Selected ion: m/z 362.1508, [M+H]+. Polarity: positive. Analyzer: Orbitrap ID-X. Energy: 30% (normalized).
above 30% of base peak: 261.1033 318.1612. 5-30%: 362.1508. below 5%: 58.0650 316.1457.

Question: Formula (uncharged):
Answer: C18H20FN3O4
Question: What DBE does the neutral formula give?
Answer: 10
Question: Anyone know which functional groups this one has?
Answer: carboxylic acid, tertiary amine, aniline nitrogen, benzene ring, pyridine, piperazine, aryl fluoride
Question: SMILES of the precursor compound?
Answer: C1(C)COc2c(N3CCN(C)CC3)c(F)cc3c(=O)c(C(=O)O)cn1c23
Question: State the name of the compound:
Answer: Levofloxacin
